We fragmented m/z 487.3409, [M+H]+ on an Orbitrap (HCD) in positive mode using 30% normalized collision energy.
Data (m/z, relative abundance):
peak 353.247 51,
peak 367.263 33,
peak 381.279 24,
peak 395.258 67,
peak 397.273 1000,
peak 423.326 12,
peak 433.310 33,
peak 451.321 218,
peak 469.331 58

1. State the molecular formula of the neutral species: C30H46O5
2. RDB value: 8
3. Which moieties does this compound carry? ketone, alcohol, steroid-type tetracycle
4. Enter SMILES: CC(CC(O)C(O)C(C)(C)O)C1=C2C=CC3C4(C)CCC(=O)C(C)(C)C4CCC3(C)C2(C)CC1=O
5. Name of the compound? 11-Anhydro-16-oxoalisol A
